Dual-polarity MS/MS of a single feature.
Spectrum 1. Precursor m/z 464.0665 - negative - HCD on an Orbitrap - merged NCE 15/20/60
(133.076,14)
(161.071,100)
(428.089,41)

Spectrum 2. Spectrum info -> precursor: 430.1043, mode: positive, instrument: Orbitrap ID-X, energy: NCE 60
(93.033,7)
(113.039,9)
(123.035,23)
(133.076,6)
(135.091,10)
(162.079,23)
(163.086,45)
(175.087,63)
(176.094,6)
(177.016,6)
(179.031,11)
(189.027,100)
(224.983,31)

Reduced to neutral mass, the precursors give 429.0971 from 464.0665 as [M+Cl]-; 429.0970 from 430.1043 as [M+H]+.
{"formula": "C18H18F3N3O4S", "fragments": "from the [M+H]+ precursor, 224.983 C7H4F3O3S+; 175.087 C10H11N2O+; 163.086 C9H11N2O+; 162.079 C9H10N2O+; 135.091 C8H11N2+", "smiles": "Cc1nn(CCNS(=O)(=O)c2ccc(OC(F)(F)F)cc2)c(C)c1-c1ccco1"}
